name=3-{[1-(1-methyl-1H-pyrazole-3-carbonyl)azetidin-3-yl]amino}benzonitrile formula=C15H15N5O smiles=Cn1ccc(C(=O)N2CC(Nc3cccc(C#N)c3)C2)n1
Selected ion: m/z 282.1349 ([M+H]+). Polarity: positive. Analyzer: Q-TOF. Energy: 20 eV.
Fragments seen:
**+++ (above 30% of base peak)** 109.040 [C5H5N2O+] / 157.076 [C10H9N2+] / 282.135 [C15H16N5O+]
**++ (5-30%)** 126.067 [C5H8N3O+]
**+ (below 5%)** 164.082 [C8H10N3O+]
